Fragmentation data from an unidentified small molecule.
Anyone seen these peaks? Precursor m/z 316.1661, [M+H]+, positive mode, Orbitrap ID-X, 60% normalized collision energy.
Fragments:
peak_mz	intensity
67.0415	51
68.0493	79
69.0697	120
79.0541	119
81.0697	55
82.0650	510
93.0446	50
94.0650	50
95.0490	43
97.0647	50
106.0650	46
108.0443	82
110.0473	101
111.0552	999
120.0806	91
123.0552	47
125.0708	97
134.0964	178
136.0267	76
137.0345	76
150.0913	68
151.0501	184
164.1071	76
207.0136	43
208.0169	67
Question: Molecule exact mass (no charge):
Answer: 315.1583
Question: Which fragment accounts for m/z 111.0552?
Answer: C5H7N2O+
Question: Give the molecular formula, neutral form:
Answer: C17H21N3O3
Question: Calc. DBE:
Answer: 9
Question: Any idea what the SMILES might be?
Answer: COc1ncccc1NC(=O)CC1(n2cccc2)CCOCC1
Question: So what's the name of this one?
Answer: EiM08-38832
